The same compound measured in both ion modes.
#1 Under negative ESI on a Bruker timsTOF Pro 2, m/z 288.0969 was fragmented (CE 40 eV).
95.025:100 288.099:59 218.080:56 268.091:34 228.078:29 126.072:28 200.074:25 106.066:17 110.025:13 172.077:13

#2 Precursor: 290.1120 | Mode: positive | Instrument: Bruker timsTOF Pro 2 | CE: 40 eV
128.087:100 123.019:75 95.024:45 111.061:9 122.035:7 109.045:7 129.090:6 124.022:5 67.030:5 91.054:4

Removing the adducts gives 289.1042 from 288.0969 as [M-H]-; 289.1047 from 290.1120 as [M+H]+.
1. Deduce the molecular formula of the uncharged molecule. C12H14F3N3O2
2. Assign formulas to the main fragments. from the [M+H]+ precursor, 128.087 C7H11FN+; 123.019 C5H3N2O2+; 122.035 C5H4N3O+; 95.024 C4H3N2O+
3. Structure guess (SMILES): CC1(C)C(C(F)(F)F)CCN1C(=O)c1ccc(=O)[nH]n1
